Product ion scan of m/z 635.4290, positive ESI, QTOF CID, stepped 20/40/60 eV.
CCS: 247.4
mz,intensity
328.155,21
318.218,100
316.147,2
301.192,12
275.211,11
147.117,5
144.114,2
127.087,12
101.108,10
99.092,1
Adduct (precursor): [2M+H]+. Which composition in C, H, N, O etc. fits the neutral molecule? C18H27N3O2. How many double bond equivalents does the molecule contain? 7. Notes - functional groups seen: amide, urea, benzene ring. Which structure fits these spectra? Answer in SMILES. CCCCc1ccc(CC(=O)N2CCCN(C(N)=O)CC2)cc1.
